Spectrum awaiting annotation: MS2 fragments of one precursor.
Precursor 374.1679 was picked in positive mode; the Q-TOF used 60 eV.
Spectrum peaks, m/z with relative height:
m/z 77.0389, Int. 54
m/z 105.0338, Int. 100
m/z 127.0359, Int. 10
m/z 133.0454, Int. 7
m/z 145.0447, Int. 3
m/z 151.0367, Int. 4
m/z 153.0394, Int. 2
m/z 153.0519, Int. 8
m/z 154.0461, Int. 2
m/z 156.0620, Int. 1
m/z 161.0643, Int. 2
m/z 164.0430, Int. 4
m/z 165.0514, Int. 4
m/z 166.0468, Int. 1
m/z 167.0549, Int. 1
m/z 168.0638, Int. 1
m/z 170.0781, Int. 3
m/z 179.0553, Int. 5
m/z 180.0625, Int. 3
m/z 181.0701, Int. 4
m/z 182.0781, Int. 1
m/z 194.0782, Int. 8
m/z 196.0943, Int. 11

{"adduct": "[M+H]+", "neutral_mass": "373.1602", "precursor_ion": "C20H22F2N3O2+", "fragments": "196.0943 C11H12F2N+; 194.0782 C11H10F2N+; 127.0359 C7H5F2+; 105.0338 C7H5O+; 77.0389 C6H5+", "diagnostic_ions": "105.0338 = benzoyl, 77.0389 = phenyl", "formula": "C20H21F2N3O2", "rdbe": "11", "groups": "amide, tertiary amine, benzene ring, pyrrolidine, aryl fluoride", "name": "N-[2-(3,4-difluorophenyl)-1-methylpyrrolidin-3-yl]-2-(phenylformamido)acetamide", "smiles": "CN1CCC(NC(=O)CNC(=O)c2ccccc2)C1c1ccc(F)c(F)c1"}
